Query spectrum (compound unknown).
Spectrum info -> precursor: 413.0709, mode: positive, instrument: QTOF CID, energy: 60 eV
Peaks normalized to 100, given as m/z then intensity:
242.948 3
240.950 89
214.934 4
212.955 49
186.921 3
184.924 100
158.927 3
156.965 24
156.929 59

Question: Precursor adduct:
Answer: [M+H]+
Question: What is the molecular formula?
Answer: C17H21BrN2O5
Question: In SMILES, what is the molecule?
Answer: CCOC(=O)N1CCC(NC(=O)c2cc(Br)c3c(c2)OCCO3)CC1
